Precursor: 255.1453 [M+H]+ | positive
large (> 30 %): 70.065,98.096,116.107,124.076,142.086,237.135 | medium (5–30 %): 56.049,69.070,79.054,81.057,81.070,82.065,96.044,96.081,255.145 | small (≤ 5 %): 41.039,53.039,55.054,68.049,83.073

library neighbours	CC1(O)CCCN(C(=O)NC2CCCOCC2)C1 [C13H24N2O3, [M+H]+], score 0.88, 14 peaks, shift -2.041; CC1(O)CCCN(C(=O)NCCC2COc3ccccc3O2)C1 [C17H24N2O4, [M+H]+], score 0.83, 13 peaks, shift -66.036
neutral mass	254.1379
formula	C11H18N4O3
fragments	237.135 C11H17N4O2+; 124.076 C7H10NO+; 116.107 C6H14NO+; 98.096 C6H12N+; 70.065 C4H8N+
smiles	Cc1nc(CNC(=O)N2CCCC(C)(O)C2)no1
instrument	Orbitrap ID-X, MSn scans merged into one pseudo-MS2
collision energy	merged NCE 15/20/40/60
